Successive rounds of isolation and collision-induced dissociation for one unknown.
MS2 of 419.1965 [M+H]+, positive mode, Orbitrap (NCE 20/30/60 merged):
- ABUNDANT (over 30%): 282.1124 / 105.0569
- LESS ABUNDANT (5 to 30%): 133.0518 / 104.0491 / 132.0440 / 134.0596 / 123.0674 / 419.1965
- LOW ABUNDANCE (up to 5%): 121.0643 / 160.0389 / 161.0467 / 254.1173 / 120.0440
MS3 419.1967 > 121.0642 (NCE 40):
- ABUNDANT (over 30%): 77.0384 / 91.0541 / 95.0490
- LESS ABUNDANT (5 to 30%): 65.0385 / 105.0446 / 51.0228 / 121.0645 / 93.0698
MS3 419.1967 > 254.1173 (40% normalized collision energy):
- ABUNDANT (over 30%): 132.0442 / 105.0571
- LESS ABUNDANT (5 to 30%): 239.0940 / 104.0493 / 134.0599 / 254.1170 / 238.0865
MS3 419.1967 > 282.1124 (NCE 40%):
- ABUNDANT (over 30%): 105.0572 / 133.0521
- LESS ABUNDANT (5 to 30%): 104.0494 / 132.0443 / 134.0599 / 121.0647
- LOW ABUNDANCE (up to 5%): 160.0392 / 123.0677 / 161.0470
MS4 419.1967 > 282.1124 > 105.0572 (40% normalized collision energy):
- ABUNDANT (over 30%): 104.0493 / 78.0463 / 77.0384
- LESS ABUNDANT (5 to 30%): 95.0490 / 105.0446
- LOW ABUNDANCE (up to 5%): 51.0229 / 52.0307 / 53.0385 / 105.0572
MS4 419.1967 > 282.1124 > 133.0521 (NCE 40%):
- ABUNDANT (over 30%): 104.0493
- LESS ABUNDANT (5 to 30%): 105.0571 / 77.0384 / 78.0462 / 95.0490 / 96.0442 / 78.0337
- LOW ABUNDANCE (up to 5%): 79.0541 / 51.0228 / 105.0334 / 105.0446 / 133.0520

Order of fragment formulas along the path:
C25H27N2O4+ -(C17H18N2O3)-> C8H9O+
C25H27N2O4+ -(C9H11NO2)-> C16H16NO2+
C25H27N2O4+ -(C8H11NO)-> C17H16NO3+ -(C10H9O3)-> C7H7N+
C25H27N2O4+ -(C8H11NO)-> C17H16NO3+ -(C9H9O2)-> C8H7NO+
Which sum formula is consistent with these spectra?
C25H26N2O4
Suggested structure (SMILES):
CCOc1ccccc1NC(=O)c1cccc(NC(=O)COc2c(C)cccc2C)c1
